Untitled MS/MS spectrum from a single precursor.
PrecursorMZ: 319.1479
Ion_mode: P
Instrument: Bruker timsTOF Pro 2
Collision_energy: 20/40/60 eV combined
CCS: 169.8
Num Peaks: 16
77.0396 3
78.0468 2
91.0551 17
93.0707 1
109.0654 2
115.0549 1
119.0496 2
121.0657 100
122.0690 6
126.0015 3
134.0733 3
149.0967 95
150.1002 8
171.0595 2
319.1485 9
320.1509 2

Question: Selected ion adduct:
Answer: [M+H]+
Question: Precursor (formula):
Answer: C17H23N2O2S+
Question: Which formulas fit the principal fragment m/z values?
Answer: 149.0967 C10H13O+; 126.0015 C5H4NOS+; 121.0657 C8H9O+; 91.0551 C7H7+; 77.0396 C6H5+
Question: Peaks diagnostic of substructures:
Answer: 121.0657 = methoxybenzyl; 91.0551 = benzyl/tropylium; 77.0396 = phenyl
Question: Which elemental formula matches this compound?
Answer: C17H22N2O2S
Question: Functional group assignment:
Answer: amide; methoxy; benzene ring
Question: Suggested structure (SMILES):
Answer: C(C)(Cc1ccc(OC)cc1)N(CC)C(=O)c1csnc1C
